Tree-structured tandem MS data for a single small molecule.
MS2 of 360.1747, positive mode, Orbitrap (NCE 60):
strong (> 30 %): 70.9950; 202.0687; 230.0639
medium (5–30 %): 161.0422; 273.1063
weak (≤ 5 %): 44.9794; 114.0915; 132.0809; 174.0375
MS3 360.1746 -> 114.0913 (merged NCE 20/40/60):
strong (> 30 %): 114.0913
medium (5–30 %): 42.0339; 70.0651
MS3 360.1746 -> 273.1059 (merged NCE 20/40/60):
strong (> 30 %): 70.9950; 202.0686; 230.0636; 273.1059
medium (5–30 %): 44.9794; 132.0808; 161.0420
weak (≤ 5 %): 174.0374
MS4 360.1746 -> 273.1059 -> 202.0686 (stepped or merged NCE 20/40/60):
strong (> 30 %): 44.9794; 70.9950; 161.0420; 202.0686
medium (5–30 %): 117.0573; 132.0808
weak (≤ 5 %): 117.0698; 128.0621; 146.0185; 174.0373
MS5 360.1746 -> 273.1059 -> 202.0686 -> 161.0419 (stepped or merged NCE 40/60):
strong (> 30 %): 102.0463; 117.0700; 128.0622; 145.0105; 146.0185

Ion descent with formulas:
C19H26N3O2S+ -(C13H14N2OS)-> C6H12NO+
C19H26N3O2S+ -(C4H9NO)-> C15H17N2OS+ -(C3H5NO)-> C12H12NS+ -(C2H3N)-> C10H9S+
Adduct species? [M+H]+
What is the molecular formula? C19H25N3O2S
Structure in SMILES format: CCc1ccc(-c2nc(C)c(C(=O)NCCN3CCOCC3)s2)cc1
